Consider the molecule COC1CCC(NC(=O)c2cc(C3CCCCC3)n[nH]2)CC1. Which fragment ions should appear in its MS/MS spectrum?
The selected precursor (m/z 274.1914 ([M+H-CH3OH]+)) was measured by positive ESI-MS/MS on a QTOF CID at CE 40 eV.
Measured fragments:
strong (>30%): 177.103 [C10H13N2O+]
medium (5-30%): 81.071 [C6H9+] 145.065
weak (<5%): 79.054 [C6H7+]
Ion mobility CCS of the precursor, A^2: 172.1
